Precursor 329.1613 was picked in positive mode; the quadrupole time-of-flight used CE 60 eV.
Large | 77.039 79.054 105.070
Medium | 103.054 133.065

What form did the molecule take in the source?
[M+H]+
Molecular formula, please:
C17H20N4O3
Compound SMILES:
Cc1ccc(C(=O)N2CCCC(n3cc(C(=O)O)nn3)C2)cc1C
Identify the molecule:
1-[1-(3,4-dimethylbenzoyl)piperidin-3-yl]-1H-1,2,3-triazole-4-carboxylic acid
